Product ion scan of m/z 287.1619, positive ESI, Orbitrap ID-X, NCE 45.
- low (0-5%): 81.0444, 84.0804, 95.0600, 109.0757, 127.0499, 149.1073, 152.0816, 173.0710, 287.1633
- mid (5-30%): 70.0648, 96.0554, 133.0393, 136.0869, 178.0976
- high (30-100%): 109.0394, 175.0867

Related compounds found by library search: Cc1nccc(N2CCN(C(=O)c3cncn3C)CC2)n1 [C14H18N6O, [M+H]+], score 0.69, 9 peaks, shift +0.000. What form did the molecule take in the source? [M+H]+. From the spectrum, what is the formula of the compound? C14H18N6O. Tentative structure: Cn1ncc(CNC(=O)c2ccc(N3CCCC3)nc2)n1.
